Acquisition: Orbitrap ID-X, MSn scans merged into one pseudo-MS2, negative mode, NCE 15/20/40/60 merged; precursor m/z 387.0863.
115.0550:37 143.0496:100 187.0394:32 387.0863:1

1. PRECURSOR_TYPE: [M-H]-
2. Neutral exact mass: 388.0947
3. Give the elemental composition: C23H16O6
4. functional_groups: carboxylic acid; phenol; benzene ring
5. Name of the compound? Pamoic acid
6. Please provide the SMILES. O=C(O)c1cc2ccccc2c(Cc2c(O)c(C(=O)O)cc3ccccc23)c1O
